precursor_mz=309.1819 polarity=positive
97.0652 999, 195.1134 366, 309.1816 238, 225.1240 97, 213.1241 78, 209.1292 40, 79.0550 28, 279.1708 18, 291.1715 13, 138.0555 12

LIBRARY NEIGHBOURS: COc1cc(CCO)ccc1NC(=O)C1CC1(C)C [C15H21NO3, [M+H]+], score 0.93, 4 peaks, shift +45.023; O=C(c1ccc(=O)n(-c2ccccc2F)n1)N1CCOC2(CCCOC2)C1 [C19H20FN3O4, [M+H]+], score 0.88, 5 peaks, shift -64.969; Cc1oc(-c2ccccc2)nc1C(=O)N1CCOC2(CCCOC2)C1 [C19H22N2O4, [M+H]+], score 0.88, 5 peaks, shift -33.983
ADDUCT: [M+H]+
CANDIDATE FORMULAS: C16H24N2O4 (+3.3 ppm), C10H25N6O3P (+6.6 ppm), C11H22F2N6O2 (-8.5 ppm); 23 CHNOPSFCl formulas within 10 ppm
FORMULA: C16H24N2O4
PRECURSOR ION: C16H25N2O4+
FRAGMENTS: 225.1240 C11H17N2O3+, 213.1241 C10H17N2O3+, 209.1292 C11H17N2O2+, 195.1134 C10H15N2O2+, 97.0652 C6H9O+
SMILES: CCCc1cc(C(=O)N2CC(C)OC3(CCCOC3)C2)no1
NAME: 2-methyl-4-(5-propyl-1,2-oxazole-3-carbonyl)-1,8-dioxa-4-azaspiro[5.5]undecane
INSTRUMENT: Bruker timsTOF Pro 2
COLLISION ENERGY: 20 eV
CCS: 171.9
